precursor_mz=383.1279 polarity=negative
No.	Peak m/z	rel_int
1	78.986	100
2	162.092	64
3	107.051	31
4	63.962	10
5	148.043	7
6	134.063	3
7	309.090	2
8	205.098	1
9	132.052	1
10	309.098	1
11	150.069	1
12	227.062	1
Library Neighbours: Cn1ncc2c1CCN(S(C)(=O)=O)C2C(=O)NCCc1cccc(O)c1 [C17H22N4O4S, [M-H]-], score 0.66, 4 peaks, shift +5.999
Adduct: [M+HCOO]-
Neutral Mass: 338.1300
Candidate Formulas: C16H22N2O4S (-1.0 ppm), C15H20FN4O2P (-3.2 ppm), C9H19FN8O3S (+3.6 ppm), C14H21F3N2O2S (+6.3 ppm), C11H20ClFN6O3 (+8.1 ppm); 68 CHNOPSFCl formulas within 10 ppm
Formula: C16H22N2O4S
Fragments: 162.092 C10H12NO-, 148.043 C5H10NO2S-, 107.051 C7H7O-, 78.986 CH3O2S-, 63.962 O2S-
Groups: sulfone; urea; benzene ring; pyrrolidine
Smiles: C1(S(C)(=O)=O)CCN(C(=O)NC2CCOc3c(C)cccc32)C1
Name: 3-methanesulfonyl-N-[(4S)-8-methyl-3,4-dihydro-2H-1-benzopyran-4-yl]pyrrolidine-1-carboxamide
Instrument: Bruker timsTOF Pro 2
Collision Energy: 40 eV
Ccs: 190.5
